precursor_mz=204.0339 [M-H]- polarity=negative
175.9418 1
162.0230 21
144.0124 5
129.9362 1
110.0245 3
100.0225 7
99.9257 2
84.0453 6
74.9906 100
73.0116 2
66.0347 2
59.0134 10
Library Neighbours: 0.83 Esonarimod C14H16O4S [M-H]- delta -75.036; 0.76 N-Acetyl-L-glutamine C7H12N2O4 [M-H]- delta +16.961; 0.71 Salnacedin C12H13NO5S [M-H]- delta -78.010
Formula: C7H11NO4S
Precursor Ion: C7H10NO4S-
Fragments: 162.0230 C5H8NO3S-, 144.0124 C5H6NO2S-, 110.0245 C5H4NO2-, 100.0225 C4H6NS-, 84.0453 C4H6NO-, 74.9906 C2H3OS-, 59.0134 C2H3O2-
Neutral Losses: C2H2O (ketene) to 162.0230
Name: Dacisteine
Smiles: CC(=O)NC(CSC(C)=O)C(=O)O
Instrument: Orbitrap ID-X, MSn scans merged into one pseudo-MS2
Collision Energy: NCE 15/20/40/60 merged
